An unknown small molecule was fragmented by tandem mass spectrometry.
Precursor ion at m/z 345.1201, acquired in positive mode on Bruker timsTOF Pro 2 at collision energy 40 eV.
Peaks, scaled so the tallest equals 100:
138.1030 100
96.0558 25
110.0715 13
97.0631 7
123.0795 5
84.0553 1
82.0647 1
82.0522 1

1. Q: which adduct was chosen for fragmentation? [M+H]+
2. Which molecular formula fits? C14H18F2N4O2S
3. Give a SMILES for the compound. Cc1nnc(C(NS(=O)(=O)c2cc(F)c(C)cc2F)C(C)C)[nH]1
